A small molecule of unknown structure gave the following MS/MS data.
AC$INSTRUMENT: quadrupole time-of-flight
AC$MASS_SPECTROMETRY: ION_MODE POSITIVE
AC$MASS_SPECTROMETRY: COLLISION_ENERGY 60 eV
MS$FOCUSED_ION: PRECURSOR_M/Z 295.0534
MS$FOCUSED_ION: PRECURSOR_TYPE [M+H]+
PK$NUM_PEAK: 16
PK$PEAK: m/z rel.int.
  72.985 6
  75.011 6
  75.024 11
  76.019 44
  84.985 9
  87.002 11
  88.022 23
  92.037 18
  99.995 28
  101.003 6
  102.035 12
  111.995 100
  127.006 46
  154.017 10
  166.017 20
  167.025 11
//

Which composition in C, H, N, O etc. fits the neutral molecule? C11H11ClN6S. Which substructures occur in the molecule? aniline nitrogen, pyridine, aryl chloride. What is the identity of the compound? N-({6-chloro-[1,2,4]triazolo[4,3-a]pyridin-3-yl}methyl)-3-ethyl-1,2,4-thiadiazol-5-amine. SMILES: c1cc(Cl)cn2c(CNc3nc(CC)ns3)nnc12.
